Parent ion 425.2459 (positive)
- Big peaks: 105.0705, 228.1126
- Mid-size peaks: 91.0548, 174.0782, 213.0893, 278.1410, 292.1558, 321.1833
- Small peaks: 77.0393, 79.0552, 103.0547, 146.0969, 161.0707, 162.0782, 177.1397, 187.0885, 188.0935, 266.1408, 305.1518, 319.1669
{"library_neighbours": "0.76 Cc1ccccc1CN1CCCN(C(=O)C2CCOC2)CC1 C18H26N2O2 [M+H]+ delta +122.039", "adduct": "[M+H]+", "candidate_formulas": "C15H31ClF2N10 (-0.8 ppm), C26H28N6 (+2.5 ppm), C20H41ClN2OS2 (+8.8 ppm), C22H37ClN4S (-9.7 ppm); 82 CHNOPSFCl formulas within 10 ppm", "formula": "C26H28N6", "fragments": "321.1833 C18H21N6+; 305.1518 C17H17N6+; 292.1558 C17H18N5+; 278.1410 C16H16N5+; 228.1126 C11H12N6+; 174.0782 C8H8N5+; 105.0705 C8H9+; 91.0548 C7H7+", "rdbe": "16", "smiles": "Cc1ccccc1Cn1c(-c2ccccn2)nnc1N1CCN(Cc2ccccc2)CC1", "instrument": "Bruker timsTOF Pro 2", "collision_energy": "40 eV", "ccs": "205.1"}
